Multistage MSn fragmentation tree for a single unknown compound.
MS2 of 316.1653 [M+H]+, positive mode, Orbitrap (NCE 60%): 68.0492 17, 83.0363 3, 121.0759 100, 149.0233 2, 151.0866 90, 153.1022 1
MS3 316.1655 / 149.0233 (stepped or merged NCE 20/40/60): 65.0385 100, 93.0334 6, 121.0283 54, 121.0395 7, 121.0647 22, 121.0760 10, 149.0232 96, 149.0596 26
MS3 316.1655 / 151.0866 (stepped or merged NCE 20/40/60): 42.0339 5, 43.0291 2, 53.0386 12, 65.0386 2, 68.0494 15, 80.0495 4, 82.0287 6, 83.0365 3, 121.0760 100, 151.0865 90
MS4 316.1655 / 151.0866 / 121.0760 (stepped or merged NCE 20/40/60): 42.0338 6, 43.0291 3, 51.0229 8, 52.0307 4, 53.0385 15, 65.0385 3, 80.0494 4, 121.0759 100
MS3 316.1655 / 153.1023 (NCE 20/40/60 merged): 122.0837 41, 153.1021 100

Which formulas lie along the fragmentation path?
C17H22N3O3+, minus C9H11NO2 gives C8H11N2O+, minus CH2O gives C7H9N2+
C17H22N3O3+, minus C9H9NO2 gives C8H13N2O+
Formula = C17H21N3O3
Smiles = Cc1ccccc1OCC(=O)NCc1nn(C)c2c1COCC2
